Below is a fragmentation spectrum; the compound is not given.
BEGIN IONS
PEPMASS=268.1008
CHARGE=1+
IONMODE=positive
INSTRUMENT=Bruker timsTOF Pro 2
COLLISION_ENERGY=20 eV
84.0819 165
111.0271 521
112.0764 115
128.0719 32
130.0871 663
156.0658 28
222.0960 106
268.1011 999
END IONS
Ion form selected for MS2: [M+H]+. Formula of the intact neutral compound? C13H17NO3S. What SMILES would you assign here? CC(C(=O)N1CCC(C)(C(=O)O)C1)c1cccs1.
